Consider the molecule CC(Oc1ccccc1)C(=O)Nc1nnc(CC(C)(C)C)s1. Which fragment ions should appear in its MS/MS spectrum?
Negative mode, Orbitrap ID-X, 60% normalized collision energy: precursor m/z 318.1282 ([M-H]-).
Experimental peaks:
m/z: 57.975, 93.034, 95.024, 117.045, 189.066, 224.086
Abundance: 3, 100, 47, 37, 20, 4
annotation: -, C6H5O-, -, -, -, C10H14N3OS-
